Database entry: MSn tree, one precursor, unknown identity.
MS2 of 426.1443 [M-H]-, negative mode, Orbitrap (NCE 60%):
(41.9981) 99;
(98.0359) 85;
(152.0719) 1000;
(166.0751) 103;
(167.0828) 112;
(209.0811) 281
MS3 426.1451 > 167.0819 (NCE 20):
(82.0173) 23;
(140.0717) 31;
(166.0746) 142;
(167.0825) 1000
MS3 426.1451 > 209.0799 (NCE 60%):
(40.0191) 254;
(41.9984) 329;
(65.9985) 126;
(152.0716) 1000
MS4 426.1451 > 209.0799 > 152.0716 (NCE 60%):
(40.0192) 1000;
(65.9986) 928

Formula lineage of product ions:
C20H20F4N3O3- -(C12H9F4NO)-> C8H11N2O2-
- Provide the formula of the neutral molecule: C20H21F4N3O3
- Canonical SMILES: O=C(NCC1(c2cc(F)cc(C(F)(F)F)c2)CC1)Nc1cc(C2CCOCC2)on1
